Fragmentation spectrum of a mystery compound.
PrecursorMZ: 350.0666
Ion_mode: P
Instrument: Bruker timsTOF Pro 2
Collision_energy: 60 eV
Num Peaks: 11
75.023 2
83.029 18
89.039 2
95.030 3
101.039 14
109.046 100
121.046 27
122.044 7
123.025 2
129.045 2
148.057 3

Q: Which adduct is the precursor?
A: [M+H]+
Q: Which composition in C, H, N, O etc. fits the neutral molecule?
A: C17H13F2NO3S
Q: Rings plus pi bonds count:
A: 11
Q: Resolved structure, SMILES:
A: O=S(=O)(Cc1ccc(F)cc1)Cc1coc(-c2ccc(F)cc2)n1
